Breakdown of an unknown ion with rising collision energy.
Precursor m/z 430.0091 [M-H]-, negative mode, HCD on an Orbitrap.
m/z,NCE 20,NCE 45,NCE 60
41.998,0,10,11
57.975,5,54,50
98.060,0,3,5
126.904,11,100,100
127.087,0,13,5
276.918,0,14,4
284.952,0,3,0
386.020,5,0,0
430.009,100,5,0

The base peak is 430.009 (C15H17IN3O2S-) when the collision energy is low and 126.904 (I-) when it is high.
1. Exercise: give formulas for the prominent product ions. 127.087 C6H11N2O-, 126.904 I-, 57.975 CNS-, 41.998 CNO-
2. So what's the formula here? C15H18IN3O2S
3. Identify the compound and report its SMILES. CCC1C(=O)NCCN1C(=S)NC(=O)c1ccc(C)c(I)c1
